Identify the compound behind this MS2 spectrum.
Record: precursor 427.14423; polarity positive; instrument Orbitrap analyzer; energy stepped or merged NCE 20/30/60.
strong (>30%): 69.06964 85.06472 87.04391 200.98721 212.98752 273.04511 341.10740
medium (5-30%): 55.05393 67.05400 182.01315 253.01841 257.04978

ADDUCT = [M+H]+
FORMULA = C22H28Cl2O4
NAME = DCPIB
SMILES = CCCCC1(C2CCCC2)Cc2cc(OCCCC(=O)O)c(Cl)c(Cl)c2C1=O
